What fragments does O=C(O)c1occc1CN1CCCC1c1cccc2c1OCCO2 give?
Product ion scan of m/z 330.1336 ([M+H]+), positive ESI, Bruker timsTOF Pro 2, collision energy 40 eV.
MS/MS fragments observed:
ABUNDANT, over 30% | 189.092 [C12H13O2+]
LESS ABUNDANT, 5 to 30% | 117.071 [C9H9+], 125.024 [C6H5O3+], 133.065 [C9H9O+], 145.066 [C10H9O+], 149.061 [C9H9O2+], 174.068 [C11H10O2+]
LOW ABUNDANCE, up to 5% | 105.071 [C8H9+], 109.029 [C6H5O2+], 115.055 [C9H7+], 118.042 [C8H6O+], 136.040 [C7H6NO2+], 161.060 [C10H9O2+], 163.076 [C10H11O2+], 187.076 [C12H11O2+], 188.084 [C12H12O2+]
CCS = 167.3
